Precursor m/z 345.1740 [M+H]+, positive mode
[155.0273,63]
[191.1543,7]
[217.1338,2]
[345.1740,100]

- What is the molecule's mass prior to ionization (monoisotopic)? 344.1671
- Which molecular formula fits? C18H24N4OS
- Which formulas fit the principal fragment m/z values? 191.1543 C12H19N2+; 155.0273 C6H7N2OS+
- Which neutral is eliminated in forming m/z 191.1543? C6H6N2OS
- Translate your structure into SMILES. CCNc1ncc(C(=O)N2CCN(c3ccccc3)CC2CC)s1
- MS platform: Orbitrap ID-X
- Collision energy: 15% (normalized)
